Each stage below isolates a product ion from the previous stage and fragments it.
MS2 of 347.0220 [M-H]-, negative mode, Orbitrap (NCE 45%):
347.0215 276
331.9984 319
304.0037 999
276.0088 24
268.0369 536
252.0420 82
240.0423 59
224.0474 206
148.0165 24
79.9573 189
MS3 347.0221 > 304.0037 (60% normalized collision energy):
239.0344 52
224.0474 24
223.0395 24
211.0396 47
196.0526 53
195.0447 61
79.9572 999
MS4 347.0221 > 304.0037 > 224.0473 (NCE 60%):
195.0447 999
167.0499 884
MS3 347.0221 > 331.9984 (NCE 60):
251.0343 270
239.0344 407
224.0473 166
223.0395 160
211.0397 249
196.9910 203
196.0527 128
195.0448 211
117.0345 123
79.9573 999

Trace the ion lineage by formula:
C16H11O7S- -(C2H3O)-> C14H8O6S- -(O3S)-> C14H8O3-
C16H11O7S- -(CH3)-> C15H8O7S-
Question: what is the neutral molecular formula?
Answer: C16H12O7S
Question: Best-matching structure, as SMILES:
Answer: COc1ccc(-c2coc3cc(O)ccc3c2=O)cc1S(=O)(=O)O
